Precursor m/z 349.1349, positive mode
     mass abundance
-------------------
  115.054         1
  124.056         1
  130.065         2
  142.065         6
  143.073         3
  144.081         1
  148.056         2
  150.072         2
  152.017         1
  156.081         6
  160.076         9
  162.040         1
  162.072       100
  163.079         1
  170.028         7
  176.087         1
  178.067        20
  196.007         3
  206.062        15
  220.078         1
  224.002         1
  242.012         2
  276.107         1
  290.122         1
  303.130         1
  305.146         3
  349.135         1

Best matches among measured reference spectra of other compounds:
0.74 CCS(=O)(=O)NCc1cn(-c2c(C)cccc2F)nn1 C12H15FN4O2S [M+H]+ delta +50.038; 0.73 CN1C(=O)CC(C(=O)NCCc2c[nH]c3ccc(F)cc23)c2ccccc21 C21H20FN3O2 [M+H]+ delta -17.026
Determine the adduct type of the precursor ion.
[M+H]+
Predicted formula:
C21H17FN2O2
What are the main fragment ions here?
206.062 C11H9FNO2+, 178.067 C10H9FNO+, 162.072 C10H9FN+
Proposed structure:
Cc1c(Cc2ccc3ccccc3n2)c2cc(F)ccc2n1CC(=O)O
Which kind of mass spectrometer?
Orbitrap ID-X
Energy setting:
NCE 45
